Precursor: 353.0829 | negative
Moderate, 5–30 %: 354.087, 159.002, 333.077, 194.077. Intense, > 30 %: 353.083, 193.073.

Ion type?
[M-H]-
Monoisotopic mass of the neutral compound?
354.0895
Formula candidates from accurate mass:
C15H16ClFN4O3 (+1.9 ppm), C10H17Cl2FN8O (+4.3 ppm), C11H17F6N2O2P (-8.5 ppm); 121 CHNOPSFCl formulas within 10 ppm
Anyone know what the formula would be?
C15H16ClFN4O3
Report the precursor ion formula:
C15H15ClFN4O3-
Fragment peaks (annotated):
333.077 C15H14ClN4O3-, 193.073 C8H9N4O2-, 159.002 C7H5ClFO-
How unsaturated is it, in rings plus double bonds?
9
Give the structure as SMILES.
COc1cc(F)c(C(=O)NCC2CCOC2c2ncn[nH]2)c(Cl)c1
Compound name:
2-chloro-6-fluoro-4-methoxy-N-{[(2S,3S)-2-(1H-1,2,4-triazol-5-yl)oxolan-3-yl]methyl}benzamide
Instrument:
Bruker timsTOF Pro 2
Which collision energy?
20/40 eV combined
CCS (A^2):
180.7
